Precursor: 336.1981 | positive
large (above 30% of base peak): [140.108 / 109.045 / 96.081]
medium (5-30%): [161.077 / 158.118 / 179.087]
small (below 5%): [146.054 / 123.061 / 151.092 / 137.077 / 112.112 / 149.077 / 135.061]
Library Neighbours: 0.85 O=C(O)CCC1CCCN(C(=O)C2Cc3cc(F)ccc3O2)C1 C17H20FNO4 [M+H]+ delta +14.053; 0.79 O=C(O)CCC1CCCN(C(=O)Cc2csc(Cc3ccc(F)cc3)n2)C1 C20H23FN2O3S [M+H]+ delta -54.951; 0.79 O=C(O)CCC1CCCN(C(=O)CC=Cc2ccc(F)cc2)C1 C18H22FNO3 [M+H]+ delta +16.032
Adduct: [M+H]+
Formula: C19H26FNO3
Precursor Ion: C19H27FNO3+
Fragments: 140.108 C8H14NO+; 109.045 C7H6F+; 96.081 C6H10N+
Diagnostic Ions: 109.045 = fluorobenzyl
Rdbe: 7
Smiles: CC(CC(=O)N1CCCC(CCC(=O)O)C1)Cc1cccc(F)c1
Instrument: Bruker timsTOF Pro 2
Collision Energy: 40 eV
Ccs: 174.8
